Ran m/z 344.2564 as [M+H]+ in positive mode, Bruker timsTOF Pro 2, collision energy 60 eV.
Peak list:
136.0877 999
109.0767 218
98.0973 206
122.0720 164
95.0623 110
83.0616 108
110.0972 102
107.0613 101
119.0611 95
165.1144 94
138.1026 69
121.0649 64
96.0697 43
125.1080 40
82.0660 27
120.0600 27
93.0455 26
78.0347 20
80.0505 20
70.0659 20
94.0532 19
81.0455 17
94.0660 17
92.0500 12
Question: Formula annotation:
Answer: C18H29N7
Question: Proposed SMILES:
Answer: CN(C)c1ncc(CNCC2CCCN(C)C2c2cncn2C)cn1
